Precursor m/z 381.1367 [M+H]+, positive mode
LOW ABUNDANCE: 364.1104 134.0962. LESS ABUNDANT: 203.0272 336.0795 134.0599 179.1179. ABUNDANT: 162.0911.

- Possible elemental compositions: C18H22FN2O4P (-1.8 ppm), C18H19F3N4S (+3.1 ppm), C20H20N4O2S (-3.3 ppm); 68 CHNOPSFCl formulas within 5 ppm
- Elemental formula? C20H20N4O2S
- Annotated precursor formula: C20H21N4O2S+
- Which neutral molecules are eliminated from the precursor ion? C2H7N (dimethylamine or ethylamine) to 336.0795
- Annotated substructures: amide, aniline nitrogen, benzene ring, thiazole
- Predicted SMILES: CN(C)C(=O)c1ccc(CNC(=O)c2ncsc2Nc2ccccc2)cc1
- Which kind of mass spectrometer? Orbitrap ID-X
- Which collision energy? NCE 20
